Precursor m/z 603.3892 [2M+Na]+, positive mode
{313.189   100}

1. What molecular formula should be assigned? C17H26N2O2
2. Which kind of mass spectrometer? Bruker timsTOF Pro 2
3. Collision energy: 20 eV
4. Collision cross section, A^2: 245.6
